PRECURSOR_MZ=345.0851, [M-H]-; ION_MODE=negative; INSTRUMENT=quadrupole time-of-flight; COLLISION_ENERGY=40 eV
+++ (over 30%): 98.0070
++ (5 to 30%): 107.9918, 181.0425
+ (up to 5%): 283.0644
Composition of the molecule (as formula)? C16H18N4OS2. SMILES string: CC(=O)NC1(c2nc(C)cs2)CCN(Cc2cc(C#N)cs2)C1.
